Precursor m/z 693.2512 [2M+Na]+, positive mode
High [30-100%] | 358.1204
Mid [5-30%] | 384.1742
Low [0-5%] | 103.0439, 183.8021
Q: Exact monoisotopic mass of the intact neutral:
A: 335.1304
Q: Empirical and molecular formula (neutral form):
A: C16H21N3O3S
Q: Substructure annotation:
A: tertiary amine; nitrile; sulfonamide; benzene ring; piperazine
Q: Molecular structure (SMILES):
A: N#Cc1ccccc1S(=O)(=O)N1CCN(CC2CCCO2)CC1
Q: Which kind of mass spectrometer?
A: Bruker timsTOF Pro 2
Q: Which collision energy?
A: 60 eV
Q: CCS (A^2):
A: 246.4
